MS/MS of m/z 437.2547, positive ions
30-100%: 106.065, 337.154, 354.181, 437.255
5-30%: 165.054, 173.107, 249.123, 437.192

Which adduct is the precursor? [M+H]+. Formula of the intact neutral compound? C25H32N4O3. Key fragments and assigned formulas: 337.154 C20H21N2O3+; 249.123 C13H17N2O3+; 173.107 C11H13N2+; 165.054 C9H9O3+; 106.065 C7H8N+. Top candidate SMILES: COc1cccc(C(=O)N2CCC3(C2)NCc2ccccc2N=C3NC(C)(C)C)c1OC. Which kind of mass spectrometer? Orbitrap ID-X. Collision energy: NCE 20%.
